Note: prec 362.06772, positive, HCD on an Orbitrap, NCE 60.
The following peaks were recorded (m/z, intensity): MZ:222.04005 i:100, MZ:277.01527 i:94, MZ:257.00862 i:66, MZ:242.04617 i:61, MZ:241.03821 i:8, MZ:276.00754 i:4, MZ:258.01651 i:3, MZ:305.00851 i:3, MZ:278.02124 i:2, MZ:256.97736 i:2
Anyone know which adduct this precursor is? [M+H]+
Formula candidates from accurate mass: C15H12ClF4N3O (-0.2 ppm), C12H16ClN5O4S (-2.0 ppm), C17H16Cl2F3N (-2.1 ppm), C9H16F5NO6S (-3.9 ppm); 60 CHNOPSFCl formulas within 5 ppm
Which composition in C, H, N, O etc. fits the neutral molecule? C15H12ClF4N3O
Q: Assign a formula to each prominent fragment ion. 277.01527 C11H6ClF4N2+, 257.00862 C11H5ClF3N2+, 242.04617 C11H6F4N2+, 241.03821 C11H5F4N2+, 222.04005 C11H5F3N2+
Structural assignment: Cn1cc(C(F)(F)F)nc1-c1cc(C(=O)NC2CC2)c(Cl)cc1F
